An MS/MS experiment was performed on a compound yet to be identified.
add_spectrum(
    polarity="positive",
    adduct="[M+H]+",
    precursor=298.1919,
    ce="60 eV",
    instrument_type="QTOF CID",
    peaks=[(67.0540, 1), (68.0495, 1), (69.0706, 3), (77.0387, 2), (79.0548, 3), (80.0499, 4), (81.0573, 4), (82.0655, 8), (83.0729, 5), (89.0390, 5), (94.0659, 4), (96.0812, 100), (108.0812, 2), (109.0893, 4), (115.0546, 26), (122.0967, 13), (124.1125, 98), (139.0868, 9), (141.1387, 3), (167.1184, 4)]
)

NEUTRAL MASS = 297.1841
PRECURSOR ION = C18H24N3O+
FRAGMENTS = 139.0868 C7H11N2O+, 124.1125 C8H14N+, 122.0967 C8H12N+, 115.0546 C9H7+, 96.0812 C6H10N+, 94.0659 C6H8N+, 83.0729 C5H9N+, 82.0655 C5H8N+
FORMULA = C18H23N3O
RDBE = 9
GROUPS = tertiary amine, urea, benzene ring, piperidine, pyrrolidine, alkyne
SMILES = O=C(NCC#Cc1ccccc1)NC1CCN2CCCCC12
